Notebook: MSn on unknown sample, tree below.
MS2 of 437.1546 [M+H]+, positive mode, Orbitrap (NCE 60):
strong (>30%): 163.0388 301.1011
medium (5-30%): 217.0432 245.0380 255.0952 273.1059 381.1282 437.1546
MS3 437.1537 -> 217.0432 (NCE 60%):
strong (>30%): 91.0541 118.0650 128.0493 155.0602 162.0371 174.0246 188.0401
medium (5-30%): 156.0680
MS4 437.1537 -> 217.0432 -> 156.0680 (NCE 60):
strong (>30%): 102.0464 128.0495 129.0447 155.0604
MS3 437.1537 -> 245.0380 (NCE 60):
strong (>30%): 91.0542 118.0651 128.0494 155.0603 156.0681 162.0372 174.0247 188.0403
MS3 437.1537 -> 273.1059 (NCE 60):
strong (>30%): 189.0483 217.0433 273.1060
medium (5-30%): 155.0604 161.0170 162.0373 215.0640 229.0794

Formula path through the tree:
C24H25N2O4S+ -(C13H16O3)-> C11H9N2OS+
C24H25N2O4S+ -(C12H16O2)-> C12H9N2O2S+
C24H25N2O4S+ -(C9H8O3)-> C15H17N2OS+
State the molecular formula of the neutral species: C24H24N2O4S. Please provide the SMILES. O1CCOc2ccc(C(=O)c3sc4nc5c(c(CC)c4c3N)C(=O)CC(C)(C)C5)cc21.
